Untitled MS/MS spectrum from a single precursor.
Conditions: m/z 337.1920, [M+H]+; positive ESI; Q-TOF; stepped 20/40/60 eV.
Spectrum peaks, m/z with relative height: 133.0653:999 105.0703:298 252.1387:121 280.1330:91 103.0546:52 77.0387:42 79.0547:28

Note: [M+H]+ assumed; M = 337.1920 - 1.0073 = 336.1847 Da.
Accurate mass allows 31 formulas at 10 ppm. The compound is C21H24N2O2 (+2.8 ppm, 11 rings plus double bonds).
The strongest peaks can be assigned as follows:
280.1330 C18H18NO2+, loss of C3H7N
252.1387 C17H18NO+, loss of C4H7NO
133.0653 C9H9O+, loss of C12H16N2O
105.0703 C8H9+, loss of C13H16N2O2
103.0546 C8H7+, loss of C13H18N2O2
77.0387 C6H5+, loss of C15H20N2O2; phenyl
The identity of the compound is Cc1ccc(C(=O)NC(Cc2ccccc2)C(=O)NC2CC2)c(C)c1, formula C21H24N2O2.
